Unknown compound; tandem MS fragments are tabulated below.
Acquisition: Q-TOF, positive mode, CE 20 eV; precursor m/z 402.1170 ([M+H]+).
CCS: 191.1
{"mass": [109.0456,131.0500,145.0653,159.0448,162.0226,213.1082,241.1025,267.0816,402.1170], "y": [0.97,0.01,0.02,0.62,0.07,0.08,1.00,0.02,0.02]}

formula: C21H20FNO4S
smiles: Cc1c(C(=O)N(Cc2ccccc2F)C2CCS(=O)(=O)C2)oc2ccccc12
